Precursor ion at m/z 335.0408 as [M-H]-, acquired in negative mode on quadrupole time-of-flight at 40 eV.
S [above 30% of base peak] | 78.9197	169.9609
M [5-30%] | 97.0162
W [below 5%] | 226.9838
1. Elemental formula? C15H17BrN2O2
2. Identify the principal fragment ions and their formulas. 169.9609 C6H5BrN-, 97.0162 C4H3NO2-, 78.9197 Br-
3. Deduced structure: O=C(CC1C=CCC1)NCC(=O)Nc1ccccc1Br
